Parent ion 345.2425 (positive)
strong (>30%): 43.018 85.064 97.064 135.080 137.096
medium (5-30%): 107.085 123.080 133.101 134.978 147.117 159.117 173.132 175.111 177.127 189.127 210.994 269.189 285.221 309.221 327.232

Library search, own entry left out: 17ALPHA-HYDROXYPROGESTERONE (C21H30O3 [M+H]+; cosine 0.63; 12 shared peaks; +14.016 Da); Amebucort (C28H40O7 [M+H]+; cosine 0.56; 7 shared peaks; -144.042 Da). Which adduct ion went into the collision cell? [M+H]+. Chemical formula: C22H32O3. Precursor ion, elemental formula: C22H33O3+. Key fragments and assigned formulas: 137.096 C9H13O+; 135.080 C9H11O+; 97.064 C6H9O+. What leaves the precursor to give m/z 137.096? C13H20O2. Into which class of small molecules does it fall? Steroids and steroid derivatives / Pregnane steroids. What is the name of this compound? medrysone. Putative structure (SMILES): C12C(O)CC3(C)C(C(C)=O)CCC3C1CC(C)C1=CC(=O)CCC12C. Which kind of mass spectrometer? Orbitrap ID-X. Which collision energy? NCE 30%.
